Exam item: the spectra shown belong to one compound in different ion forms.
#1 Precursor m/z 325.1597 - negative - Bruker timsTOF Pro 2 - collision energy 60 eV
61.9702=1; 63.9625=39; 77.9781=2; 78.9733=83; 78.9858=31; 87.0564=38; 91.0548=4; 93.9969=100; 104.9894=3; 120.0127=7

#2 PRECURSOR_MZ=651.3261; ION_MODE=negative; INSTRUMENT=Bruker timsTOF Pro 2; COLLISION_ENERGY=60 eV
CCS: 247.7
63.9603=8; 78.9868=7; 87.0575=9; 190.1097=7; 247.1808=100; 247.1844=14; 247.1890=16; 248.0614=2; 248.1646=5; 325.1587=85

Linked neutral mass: 326.1670 from 325.1597 as [M-H]-; 326.1667 from 651.3261 as [2M-H]-
{"formula": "C16H26N2O3S", "fragments": "from the [2M-H]- precursor, 325.1587 C16H25N2O3S-; 247.1808 C15H23N2O-; 87.0575 C3H7N2O-; 78.9868 CH3O2S-", "smiles": "Cc1ccccc1C(CC(C)C)NC(=O)C(C)NS(C)(=O)=O", "name": "2-methanesulfonamido-N-[3-methyl-1-(2-methylphenyl)butyl]propanamide"}
